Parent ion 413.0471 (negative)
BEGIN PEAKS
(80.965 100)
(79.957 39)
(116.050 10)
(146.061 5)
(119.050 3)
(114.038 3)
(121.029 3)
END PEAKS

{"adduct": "[M-H]-", "formula": "C16H18N2O7S2", "diagnostic_ions": "79.957 = SO3 radical anion", "smiles": "CC1(C)SC2C(NC(=O)C(c3ccccc3)S(=O)(=O)O)C(=O)N2C1C(=O)O", "name": "Sulbenicillin", "instrument": "Orbitrap ID-X", "collision_energy": "NCE 60%"}
